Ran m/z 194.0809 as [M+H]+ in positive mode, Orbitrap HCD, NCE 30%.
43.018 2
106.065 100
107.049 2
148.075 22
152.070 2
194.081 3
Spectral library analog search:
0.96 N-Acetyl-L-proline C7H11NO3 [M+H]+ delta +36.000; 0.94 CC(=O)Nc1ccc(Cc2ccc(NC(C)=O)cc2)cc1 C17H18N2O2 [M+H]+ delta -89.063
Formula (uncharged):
C10H11NO3
Looking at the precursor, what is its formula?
C10H12NO3+
Annotate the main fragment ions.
148.075 C9H10NO+; 106.065 C7H8N+
Exam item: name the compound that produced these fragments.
actarit
SMILES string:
CC(=O)Nc1ccc(CC(=O)O)cc1
